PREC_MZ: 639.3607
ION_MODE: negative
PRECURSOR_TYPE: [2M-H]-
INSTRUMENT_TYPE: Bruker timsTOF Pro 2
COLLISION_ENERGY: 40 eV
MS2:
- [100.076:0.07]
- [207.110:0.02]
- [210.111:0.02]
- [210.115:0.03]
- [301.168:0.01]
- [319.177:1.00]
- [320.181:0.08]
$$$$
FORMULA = C16H24N4O3
FRAGMENTS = 319.177 C16H23N4O3-; 100.076 C5H10NO-
SMILES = C1(C(=O)O)CC(NC(=O)CC(C)C)C(n2cc(C3CC3)nn2)C1
